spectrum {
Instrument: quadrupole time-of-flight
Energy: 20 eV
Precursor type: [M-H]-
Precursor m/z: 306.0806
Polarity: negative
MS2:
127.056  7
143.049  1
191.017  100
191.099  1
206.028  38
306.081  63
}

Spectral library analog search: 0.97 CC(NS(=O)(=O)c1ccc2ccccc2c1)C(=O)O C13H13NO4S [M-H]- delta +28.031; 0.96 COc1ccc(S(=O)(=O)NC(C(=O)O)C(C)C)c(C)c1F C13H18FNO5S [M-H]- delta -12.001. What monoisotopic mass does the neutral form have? 307.0878. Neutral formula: C15H17NO4S. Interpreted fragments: 206.028 C10H8NO2S-; 191.017 C10H7O2S-; 127.056 C10H7-. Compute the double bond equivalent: 8. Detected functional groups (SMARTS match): carboxylic acid; sulfonamide; benzene ring. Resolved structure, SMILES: CC(C)C(NS(=O)(=O)c1ccc2ccccc2c1)C(=O)O.
